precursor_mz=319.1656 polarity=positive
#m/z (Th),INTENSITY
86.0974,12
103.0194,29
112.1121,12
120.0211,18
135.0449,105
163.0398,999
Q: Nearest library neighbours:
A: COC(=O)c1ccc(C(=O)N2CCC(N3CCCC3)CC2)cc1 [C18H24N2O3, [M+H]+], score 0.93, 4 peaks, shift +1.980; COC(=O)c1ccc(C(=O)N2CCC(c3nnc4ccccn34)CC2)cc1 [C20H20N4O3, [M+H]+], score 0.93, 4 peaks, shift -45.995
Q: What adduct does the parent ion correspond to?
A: [M+H]+
Q: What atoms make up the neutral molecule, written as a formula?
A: C17H22N2O4
Q: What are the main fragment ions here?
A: 163.0398 C9H7O3+, 135.0449 C8H7O2+
Q: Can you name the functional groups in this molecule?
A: ester, amide, methoxy, benzene ring
Q: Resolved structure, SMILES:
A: COC(=O)c1ccc(C(=O)NC(C)C(=O)NC2CCCC2)cc1
Q: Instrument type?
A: Bruker timsTOF Pro 2
Q: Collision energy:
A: 40 eV
Q: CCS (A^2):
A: 268.7
